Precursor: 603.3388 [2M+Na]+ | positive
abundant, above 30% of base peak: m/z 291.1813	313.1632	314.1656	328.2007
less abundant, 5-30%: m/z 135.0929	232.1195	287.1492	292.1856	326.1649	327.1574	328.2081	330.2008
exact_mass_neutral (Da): 290.1743
Neutral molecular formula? C15H22N4O2
Identify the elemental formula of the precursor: C30H44N8NaO4+
Total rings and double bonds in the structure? 7
SMILES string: Cn1nc(CNC(=O)C23CNCC2COC3)cc1C1CC1
Which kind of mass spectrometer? Bruker timsTOF Pro 2
CE: stepped 20/40/60 eV
Collision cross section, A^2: 244.5
